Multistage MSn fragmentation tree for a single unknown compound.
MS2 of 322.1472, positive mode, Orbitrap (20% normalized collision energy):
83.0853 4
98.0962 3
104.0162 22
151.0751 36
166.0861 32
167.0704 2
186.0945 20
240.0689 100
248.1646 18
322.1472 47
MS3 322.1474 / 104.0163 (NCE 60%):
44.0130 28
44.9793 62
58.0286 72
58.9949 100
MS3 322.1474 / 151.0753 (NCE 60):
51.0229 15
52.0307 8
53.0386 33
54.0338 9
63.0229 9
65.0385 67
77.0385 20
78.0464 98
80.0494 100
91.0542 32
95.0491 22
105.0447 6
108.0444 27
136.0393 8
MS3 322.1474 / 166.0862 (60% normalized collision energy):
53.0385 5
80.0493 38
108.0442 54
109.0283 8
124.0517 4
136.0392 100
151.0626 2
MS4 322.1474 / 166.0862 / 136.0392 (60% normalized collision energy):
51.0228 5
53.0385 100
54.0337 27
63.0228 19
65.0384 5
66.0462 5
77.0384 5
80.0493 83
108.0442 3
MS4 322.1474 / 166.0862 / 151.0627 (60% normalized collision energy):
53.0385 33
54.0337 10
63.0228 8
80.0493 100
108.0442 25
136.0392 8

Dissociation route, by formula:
C17H24NO3S+, minus C14H18O2 gives C3H6NOS+
C17H24NO3S+, minus C8H13NOS gives C9H11O2+
C17H24NO3S+, minus C8H12OS gives C9H12NO2+, minus C2H6 gives C7H6NO2+
C17H24NO3S+, minus C8H12OS gives C9H12NO2+, minus CH3 gives C8H9NO2+
Which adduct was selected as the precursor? [M+H]+
What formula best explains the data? C17H23NO3S
Predicted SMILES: COc1ccc(OC)c(C2SCC(=O)N2C2CCCCC2)c1
